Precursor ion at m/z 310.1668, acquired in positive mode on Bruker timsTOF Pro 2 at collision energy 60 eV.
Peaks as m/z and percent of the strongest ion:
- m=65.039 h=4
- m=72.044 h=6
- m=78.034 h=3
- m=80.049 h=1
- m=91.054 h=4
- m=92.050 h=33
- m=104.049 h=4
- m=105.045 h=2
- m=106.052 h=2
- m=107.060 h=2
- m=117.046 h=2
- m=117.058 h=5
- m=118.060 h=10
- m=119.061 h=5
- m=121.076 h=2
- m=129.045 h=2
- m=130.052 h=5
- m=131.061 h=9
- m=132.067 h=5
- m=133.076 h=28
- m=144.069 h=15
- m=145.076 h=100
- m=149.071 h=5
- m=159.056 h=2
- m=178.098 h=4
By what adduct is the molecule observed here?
[M+H]+
Monoisotopic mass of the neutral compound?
309.1590
Give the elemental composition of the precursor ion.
C17H20N5O+
Fragment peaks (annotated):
145.076 C9H9N2+; 144.069 C9H8N2+; 133.076 C8H9N2+; 131.061 C8H7N2+; 92.050 C6H6N+
Composition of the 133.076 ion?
C8H9N2+
The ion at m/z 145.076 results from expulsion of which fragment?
C8H11N3O
MolecularFormula:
C17H19N5O
What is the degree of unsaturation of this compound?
11
Identify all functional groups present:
amide; aniline nitrogen; pyridine; imidazole
Enter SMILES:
Cc1cccn2c(CNc3cc(C(=O)N(C)C)ccn3)cnc12
